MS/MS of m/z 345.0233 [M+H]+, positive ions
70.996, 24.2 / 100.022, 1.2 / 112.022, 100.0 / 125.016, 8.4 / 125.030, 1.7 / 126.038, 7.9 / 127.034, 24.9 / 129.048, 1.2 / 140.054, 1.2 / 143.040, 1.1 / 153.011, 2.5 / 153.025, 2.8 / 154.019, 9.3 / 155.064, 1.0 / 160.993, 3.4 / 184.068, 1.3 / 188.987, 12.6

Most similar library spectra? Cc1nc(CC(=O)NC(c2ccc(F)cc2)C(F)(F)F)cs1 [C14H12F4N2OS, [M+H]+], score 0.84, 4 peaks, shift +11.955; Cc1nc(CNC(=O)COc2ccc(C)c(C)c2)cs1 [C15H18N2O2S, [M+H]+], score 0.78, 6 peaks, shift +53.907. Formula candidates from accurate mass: C11H8F4O8 (+1.4 ppm), C14H14Cl2N2O2S (+2.1 ppm), C10H12ClF6O2P (-2.2 ppm); 143 CHNOPSFCl formulas within 10 ppm. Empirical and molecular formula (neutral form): C14H14Cl2N2O2S. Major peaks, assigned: 188.987 C8H7Cl2O+; 125.016 C7H6Cl+; 112.022 C5H6NS+. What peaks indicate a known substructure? 125.016 = chlorobenzyl. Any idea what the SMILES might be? Cc1nc(CNC(=O)C(C)Oc2cccc(Cl)c2Cl)cs1. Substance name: 2-(2,3-dichlorophenoxy)-N-[(2-methyl-1,3-thiazol-4-yl)methyl]propanamide. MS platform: Bruker timsTOF Pro 2. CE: 40 eV. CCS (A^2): 175.8.
